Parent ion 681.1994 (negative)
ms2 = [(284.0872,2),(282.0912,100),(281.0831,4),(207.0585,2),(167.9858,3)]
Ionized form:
[2M-H]-
So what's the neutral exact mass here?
341.1030
So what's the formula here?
C16H20ClNO5
Assign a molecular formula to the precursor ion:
C32H39Cl2N2O10-
Annotated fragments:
282.0912 C14H17ClNO3-
Structure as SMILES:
COC1(C(=O)Nc2ccc(OCC(=O)O)c(Cl)c2)CCCCC1
Putative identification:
2-[2-chloro-4-(1-methoxycyclohexaneamido)phenoxy]acetic acid
Instrument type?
Bruker timsTOF Pro 2
Energy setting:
60 eV
CCS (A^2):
248.0
